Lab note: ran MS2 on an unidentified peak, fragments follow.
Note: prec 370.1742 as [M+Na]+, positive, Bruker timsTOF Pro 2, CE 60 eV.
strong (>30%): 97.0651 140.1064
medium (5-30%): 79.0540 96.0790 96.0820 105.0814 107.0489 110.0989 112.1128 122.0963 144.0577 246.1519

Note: [M+Na]+ assumed; M = 370.1742 - 22.9892 = 347.1850 Da.
Of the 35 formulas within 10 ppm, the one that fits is C18H25N3O4 (+1.4 ppm, RDBE 8).
Fragment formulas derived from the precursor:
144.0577 C8H6N3+, loss of C10H19NaO4
122.0963 C8H12N+, loss of C10H13N2NaO4
107.0489 C7H7O+, loss of C11H18N3NaO3
97.0651 C6H9O+, loss of C12H16N3NaO3
96.0820 C6H10N+, loss of C12H15N2NaO4
Substructure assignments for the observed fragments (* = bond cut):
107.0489 *Cc1ccccc1O*
97.0651 *CC1(*)CCOCC1
Annotation: CNC(=O)NC(=O)C(C)N1Cc2ccccc2OC2(CCOCC2)C1, C18H25N3O4
